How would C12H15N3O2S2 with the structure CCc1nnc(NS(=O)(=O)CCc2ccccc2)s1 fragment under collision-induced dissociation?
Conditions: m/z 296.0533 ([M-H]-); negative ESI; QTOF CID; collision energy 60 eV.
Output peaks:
63.9636 144 O2S-
72.9872 124
103.9688 999
127.0196 35
128.0289 28 C4H6N3S-
209.0405 46
Collision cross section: 169.7
